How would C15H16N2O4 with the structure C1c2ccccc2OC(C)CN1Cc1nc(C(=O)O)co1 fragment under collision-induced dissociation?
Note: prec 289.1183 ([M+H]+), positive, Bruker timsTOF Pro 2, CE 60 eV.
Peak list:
{107.050, 100}
{77.039, 67}
{96.009, 33}
{79.055, 30}
{70.066, 19}
{91.055, 19}
{105.071, 13}
{119.086, 12}
{160.077, 6}
{176.107, 4}
{133.065, 4}
{103.055, 3}
{115.055, 3}
{80.050, 3}
{104.062, 3}
{117.070, 3}
{121.065, 3}
{147.081, 3}
{68.051, 2}
{69.057, 2}
